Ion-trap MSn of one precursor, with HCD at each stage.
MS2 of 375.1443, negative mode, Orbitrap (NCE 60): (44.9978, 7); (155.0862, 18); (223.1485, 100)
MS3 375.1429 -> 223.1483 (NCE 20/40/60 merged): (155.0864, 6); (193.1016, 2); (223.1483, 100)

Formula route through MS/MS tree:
C20H23O7- -(C3H4O7)-> C17H19-
- Which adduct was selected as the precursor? [M+HCOO]-
- Assigned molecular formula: C19H22O5
- Chemical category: Lipids and lipid-like molecules > Prenol lipids > Terpene lactones
- Report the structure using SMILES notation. C=C1CC23CC1CCC2C1=CC2OC(=O)C(C)(C2O)C1C3C(=O)O
- What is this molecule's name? 13-Deoxy-Isogibberellic acid
